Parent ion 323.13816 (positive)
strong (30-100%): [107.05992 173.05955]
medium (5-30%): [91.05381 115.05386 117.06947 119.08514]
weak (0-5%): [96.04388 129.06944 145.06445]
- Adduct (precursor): [M+H]+
- Elemental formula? C19H18N2O3
- Major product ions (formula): 173.05955 C11H9O2+, 119.08514 C9H11+, 117.06947 C9H9+, 115.05386 C9H7+, 107.05992 C6H7N2+
- Note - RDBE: 12
- Suggested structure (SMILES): CC(=O)Nc1ccc(NC(=O)c2oc3ccc(C)cc3c2C)cc1
- Instrument: Orbitrap ID-X
- Which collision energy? NCE 60
